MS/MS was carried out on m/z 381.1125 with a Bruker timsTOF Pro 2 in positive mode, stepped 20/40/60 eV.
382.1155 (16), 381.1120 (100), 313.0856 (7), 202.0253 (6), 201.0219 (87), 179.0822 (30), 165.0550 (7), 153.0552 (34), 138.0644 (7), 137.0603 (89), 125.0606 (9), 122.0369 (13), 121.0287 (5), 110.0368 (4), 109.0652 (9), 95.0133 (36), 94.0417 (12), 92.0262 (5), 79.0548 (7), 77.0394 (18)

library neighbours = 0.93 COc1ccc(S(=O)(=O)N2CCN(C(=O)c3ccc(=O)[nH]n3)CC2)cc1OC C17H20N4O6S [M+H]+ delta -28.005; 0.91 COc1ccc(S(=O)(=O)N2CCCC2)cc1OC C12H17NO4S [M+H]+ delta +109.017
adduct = [M+H]+
neutral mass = 380.1042
formula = C17H20N2O6S
smiles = COc1ccc(S(=O)(=O)N2CCN(C(=O)c3ccco3)CC2)cc1OC
